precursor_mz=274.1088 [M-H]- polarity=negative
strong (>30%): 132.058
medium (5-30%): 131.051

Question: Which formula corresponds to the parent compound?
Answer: C15H17NO4
Question: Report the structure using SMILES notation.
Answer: COc1ccc(C2C(C(=O)O)CC(=O)N2C2CC2)cc1
Question: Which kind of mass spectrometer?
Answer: Bruker timsTOF Pro 2
Question: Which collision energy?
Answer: 40 eV
Question: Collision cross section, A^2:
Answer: 171.8
